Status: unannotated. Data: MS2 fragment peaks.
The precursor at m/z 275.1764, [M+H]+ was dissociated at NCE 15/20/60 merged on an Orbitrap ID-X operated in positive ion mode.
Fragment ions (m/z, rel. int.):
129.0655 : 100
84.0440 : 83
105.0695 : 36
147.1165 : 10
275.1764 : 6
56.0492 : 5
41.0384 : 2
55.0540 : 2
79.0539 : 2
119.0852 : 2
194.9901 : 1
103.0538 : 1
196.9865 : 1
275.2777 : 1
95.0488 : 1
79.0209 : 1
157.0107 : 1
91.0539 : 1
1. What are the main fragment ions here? 129.0655 C5H9N2O2+; 105.0695 C8H9+; 84.0440 C4H6NO+
2. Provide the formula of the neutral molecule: C16H22N2O2
3. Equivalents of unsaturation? 7
4. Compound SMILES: Cc1ccccc1CC(C)(C)NC(=O)C1CCC(=O)N1
